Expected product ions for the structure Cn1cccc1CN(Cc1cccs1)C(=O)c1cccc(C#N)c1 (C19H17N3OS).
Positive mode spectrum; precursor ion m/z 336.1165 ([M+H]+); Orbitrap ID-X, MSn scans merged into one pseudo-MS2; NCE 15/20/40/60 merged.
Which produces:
94.065 100 C6H8N+
53.039 25
97.010 10 C5H5S+
93.057 9 C6H7N+
42.034 5
67.054 4
65.039 4 C5H5+
